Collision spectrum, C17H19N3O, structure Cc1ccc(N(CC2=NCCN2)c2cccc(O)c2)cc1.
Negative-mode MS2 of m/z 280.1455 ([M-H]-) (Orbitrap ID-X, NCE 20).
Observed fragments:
280.1443|100;120.0447|9;161.0710|5;133.0398|5;134.0602|5;197.0835|3
